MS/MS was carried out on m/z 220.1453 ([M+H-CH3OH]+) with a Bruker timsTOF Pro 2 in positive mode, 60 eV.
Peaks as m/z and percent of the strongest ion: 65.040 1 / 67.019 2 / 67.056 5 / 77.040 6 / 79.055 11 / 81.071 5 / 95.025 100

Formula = C13H21N3O2
Smiles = COC1(CNC(=O)c2cc[nH]n2)CCC(C)CC1
